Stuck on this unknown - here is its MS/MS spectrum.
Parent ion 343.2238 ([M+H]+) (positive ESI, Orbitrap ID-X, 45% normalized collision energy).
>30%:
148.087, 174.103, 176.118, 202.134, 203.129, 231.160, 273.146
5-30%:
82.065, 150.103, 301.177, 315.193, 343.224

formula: C18H26N6O
groups: tertiary amine, aniline nitrogen, piperazine, pyrimidine
smiles: C1(c2cc(N3CCN(Cc4nc(C(C)C)no4)CC3)ncn2)CCC1
